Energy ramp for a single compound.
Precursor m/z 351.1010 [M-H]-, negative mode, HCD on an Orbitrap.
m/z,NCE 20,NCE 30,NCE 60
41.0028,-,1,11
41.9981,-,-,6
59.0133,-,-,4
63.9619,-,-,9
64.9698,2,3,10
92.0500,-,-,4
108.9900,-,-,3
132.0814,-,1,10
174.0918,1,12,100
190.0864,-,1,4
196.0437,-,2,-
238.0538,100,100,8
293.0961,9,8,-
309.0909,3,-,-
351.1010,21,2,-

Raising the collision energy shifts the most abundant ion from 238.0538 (C11H12NO3S-) to 174.0918 (C11H12NO-).
FRAGMENTS: 238.0538 C11H12NO3S-, 174.0918 C11H12NO-, 132.0814 C9H10N-, 64.9698 HO2S-, 41.0028 C2HO-
FORMULA: C16H20N2O5S
SMILES: N(CC=C)(CC(=O)O)S(=O)(=O)c1ccc2c(c1)CCCN2C(C)=O
